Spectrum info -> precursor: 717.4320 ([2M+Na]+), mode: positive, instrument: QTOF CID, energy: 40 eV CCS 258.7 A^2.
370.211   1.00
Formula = C19H29N3O3
